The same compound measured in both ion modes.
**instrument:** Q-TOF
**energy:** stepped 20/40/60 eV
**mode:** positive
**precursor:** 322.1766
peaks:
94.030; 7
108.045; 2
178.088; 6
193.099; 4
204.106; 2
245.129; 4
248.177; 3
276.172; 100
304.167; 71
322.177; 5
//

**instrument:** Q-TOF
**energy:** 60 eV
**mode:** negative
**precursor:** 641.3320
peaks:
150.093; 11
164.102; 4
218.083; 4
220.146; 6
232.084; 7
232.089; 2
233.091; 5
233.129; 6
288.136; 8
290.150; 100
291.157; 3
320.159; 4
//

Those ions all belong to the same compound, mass 321.1693 from 322.1766 as [M+H]+; 321.1696 from 641.3320 as [2M-H]-.
- What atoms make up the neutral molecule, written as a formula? C16H23N3O4
- Which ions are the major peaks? from the [M+H]+ precursor, 304.167 C16H22N3O3+, 276.172 C15H22N3O2+, 245.129 C14H17N2O2+, 178.088 C10H12NO2+, 94.030 C5H4NO+
- Give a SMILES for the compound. CC(C)Cc1cc(C(=O)N2CCN(C)C(=O)C2CO)cc(O)n1
